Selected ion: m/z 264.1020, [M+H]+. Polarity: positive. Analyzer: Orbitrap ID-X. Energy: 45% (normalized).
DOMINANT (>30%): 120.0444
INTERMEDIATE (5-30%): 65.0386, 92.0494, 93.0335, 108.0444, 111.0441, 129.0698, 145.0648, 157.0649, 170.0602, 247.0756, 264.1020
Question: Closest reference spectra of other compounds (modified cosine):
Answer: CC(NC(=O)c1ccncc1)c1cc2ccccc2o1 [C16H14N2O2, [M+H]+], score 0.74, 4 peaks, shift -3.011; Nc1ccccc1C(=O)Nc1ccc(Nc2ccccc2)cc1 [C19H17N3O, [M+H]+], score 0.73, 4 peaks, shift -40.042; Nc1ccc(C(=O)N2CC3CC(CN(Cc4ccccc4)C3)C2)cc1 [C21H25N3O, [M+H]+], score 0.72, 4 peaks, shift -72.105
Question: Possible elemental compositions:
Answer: C17H13NO2 (+0.4 ppm), C9H15ClFN5O (-0.7 ppm), C9H14F5NO2 (+1.0 ppm), C7H11F2N7O2 (+1.9 ppm); 11 CHNOPSFCl formulas within 5 ppm
Question: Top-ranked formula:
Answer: C17H13NO2
Question: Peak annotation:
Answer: 247.0756 C17H11O2+, 170.0602 C11H8NO+, 145.0648 C10H9O+, 129.0698 C10H9+, 120.0444 C7H6NO+, 93.0335 C6H5O+, 92.0494 C6H6N+, 65.0386 C5H5+
Question: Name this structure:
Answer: HAMNO
Question: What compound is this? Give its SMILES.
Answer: Oc1ccccc1N=Cc1c(O)ccc2ccccc12
